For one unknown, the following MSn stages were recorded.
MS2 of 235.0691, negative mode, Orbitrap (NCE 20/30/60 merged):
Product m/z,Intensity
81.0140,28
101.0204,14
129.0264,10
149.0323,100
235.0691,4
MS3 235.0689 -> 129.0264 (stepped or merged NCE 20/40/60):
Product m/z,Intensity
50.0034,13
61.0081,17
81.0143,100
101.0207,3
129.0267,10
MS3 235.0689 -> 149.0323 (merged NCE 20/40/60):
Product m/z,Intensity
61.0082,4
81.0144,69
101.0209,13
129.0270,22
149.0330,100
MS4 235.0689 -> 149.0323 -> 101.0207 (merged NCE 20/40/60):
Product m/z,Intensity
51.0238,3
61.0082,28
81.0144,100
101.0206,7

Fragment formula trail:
C9H10F3N2O2- -(C4H7FO2)-> C5H3F2N2-
C9H10F3N2O2- -(C4H6O2)-> C5H4F3N2- -(FHN2)-> C5H3F2-
How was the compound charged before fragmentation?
[M-H]-
Anyone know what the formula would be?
C9H11F3N2O2
Please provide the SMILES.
Cc1cc(C(F)(F)F)nn1CC(C)C(=O)O
